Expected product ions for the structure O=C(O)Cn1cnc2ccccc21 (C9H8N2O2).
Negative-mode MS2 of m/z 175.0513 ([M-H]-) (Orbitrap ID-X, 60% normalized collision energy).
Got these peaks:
44.998 11 CHO2-
102.035 100 C7H4N-
117.046 50 C7H5N2-
130.054 51 C8H6N2-
131.062 29 C8H7N2-
147.057 12 C8H7N2O-
